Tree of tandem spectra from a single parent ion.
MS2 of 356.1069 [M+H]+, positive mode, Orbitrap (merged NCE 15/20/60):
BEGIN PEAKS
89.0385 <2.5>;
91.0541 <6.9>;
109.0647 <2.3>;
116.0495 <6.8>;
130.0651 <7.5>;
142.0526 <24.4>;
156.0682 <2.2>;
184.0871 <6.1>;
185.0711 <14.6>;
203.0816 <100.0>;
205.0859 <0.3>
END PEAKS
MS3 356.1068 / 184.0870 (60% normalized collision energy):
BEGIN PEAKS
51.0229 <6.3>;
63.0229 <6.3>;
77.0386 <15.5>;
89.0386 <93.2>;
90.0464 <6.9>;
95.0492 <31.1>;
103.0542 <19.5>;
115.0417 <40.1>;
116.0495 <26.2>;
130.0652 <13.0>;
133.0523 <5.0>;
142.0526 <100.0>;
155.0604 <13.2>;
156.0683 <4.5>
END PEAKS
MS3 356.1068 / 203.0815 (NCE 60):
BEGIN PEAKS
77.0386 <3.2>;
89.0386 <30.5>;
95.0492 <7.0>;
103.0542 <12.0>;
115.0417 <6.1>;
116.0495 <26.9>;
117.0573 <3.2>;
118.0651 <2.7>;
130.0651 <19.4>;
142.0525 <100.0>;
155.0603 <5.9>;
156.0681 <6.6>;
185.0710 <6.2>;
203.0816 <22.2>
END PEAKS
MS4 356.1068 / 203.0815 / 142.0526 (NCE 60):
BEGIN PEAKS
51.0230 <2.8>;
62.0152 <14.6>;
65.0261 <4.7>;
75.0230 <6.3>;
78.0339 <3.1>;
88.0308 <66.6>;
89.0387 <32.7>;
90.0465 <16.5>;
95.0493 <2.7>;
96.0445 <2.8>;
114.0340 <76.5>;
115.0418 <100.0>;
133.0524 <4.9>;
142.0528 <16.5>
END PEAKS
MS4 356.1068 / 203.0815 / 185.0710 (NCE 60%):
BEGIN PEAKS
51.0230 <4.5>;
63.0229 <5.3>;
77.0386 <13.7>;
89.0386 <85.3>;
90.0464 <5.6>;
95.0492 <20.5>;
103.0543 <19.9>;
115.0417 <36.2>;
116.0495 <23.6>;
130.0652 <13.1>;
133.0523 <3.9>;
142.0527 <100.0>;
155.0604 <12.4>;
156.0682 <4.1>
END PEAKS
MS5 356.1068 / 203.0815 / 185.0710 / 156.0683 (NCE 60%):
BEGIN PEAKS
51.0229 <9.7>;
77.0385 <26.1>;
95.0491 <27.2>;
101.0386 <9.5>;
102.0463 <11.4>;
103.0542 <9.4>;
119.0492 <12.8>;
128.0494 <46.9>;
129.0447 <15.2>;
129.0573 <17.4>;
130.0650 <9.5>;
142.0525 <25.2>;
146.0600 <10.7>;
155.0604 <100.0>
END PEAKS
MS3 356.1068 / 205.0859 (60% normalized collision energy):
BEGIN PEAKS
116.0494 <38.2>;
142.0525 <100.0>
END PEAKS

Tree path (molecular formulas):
C18H18N3O3S+, minus C7H8O3S gives C11H10N3+
formula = C18H17N3O3S
smiles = Cc1ccc(S(=O)(=O)NC(=O)c2cc(C)n(-c3ccccc3)n2)cc1
